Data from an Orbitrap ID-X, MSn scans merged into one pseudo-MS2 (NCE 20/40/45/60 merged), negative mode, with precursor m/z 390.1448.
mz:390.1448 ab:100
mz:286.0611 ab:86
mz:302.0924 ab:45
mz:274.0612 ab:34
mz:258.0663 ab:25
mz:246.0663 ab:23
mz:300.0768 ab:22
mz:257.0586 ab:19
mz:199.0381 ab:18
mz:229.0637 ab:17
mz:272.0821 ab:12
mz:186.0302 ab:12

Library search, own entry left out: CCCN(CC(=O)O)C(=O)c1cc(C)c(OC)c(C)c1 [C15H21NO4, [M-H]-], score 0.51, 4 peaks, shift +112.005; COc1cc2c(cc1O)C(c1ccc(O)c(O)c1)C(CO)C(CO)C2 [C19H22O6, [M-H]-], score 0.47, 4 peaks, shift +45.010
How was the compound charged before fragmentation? [M-H]-
Molecule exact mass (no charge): 391.1532
Top-ranked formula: C22H21N3O4
Please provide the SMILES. C#Cc1cccc(Nc2ncnc3cc4c(cc23)OCCOCCOCCO4)c1
Q: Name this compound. Icotinib
